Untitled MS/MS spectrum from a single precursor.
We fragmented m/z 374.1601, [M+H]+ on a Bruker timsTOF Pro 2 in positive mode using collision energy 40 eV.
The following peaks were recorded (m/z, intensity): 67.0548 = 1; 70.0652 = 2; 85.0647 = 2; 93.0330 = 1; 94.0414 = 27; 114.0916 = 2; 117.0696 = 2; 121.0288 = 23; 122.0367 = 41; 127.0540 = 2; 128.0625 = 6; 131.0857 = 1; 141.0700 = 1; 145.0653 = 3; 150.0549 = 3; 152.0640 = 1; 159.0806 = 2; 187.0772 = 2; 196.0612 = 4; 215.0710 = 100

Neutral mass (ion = [M+H]+): 374.1601 - 1.0073 = 373.1528 Da.
My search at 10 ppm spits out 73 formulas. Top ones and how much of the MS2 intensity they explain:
C20H23NO6 +0.8 ppm, 95%
C10H21F2N7O6 +1.8 ppm, 85%
C12H26F2N5O2PS +4.1 ppm, 87%
C20H23NO6 was retained as the molecular formula: +0.8 ppm, RDBE 10, best fragment agreement.
Interpreting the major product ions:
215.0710 C13H11O3+, loss of C7H13NO3
196.0612 C9H10NO4+, loss of C11H14O2
150.0549 C8H8NO2+, loss of C12H16O4
128.0625 C10H8+, loss of C10H16NO6
122.0367 C7H6O2+, loss of C13H18NO4
121.0288 C7H5O2+, loss of C13H19NO4
94.0414 C6H6O+, loss of C14H18NO5
What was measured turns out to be OC(=O)CN(C(=O)c1cc(COc2ccccc2)c(C)o1)C1CCOCC1, i.e. C20H23NO6.
